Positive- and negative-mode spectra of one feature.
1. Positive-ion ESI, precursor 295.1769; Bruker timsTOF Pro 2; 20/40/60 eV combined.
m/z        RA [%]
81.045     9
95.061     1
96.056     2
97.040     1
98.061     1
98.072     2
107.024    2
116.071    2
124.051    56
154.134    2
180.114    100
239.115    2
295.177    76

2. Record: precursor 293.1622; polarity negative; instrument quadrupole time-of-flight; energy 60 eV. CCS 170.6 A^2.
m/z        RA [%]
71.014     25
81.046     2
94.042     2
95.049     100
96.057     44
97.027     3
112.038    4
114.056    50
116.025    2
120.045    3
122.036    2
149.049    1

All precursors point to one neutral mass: 294.1696 from 295.1769 as [M+H]+, 294.1695 from 293.1622 as [M-H]-.
1. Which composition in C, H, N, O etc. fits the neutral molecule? C14H22N4O3
2. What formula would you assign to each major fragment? from the [M+H]+ precursor, 180.114 C9H14N3O+, 124.051 C5H6N3O+, 81.045 C4H5N2+
3. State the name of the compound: (1r,3r)-3-{[(1-butyl-5-methyl-1H-pyrazol-4-yl)carbamoyl]amino}cyclobutane-1-carboxylic acid
4. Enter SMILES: C1(NC(=O)Nc2cnn(CCCC)c2C)CC(C(=O)O)C1
